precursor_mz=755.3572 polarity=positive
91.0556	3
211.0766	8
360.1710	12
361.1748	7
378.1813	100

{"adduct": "[2M+H]+", "formula": "C22H23N3O3", "name": "3-(benzyloxy)-N-[5-(oxan-4-yl)-1H-pyrazol-3-yl]benzamide", "smiles": "c1ccc(C(=O)Nc2cc(C3CCOCC3)[nH]n2)cc1OCc1ccccc1", "instrument": "Bruker timsTOF Pro 2", "collision_energy": "20/40/60 eV combined", "ccs": "287.6"}
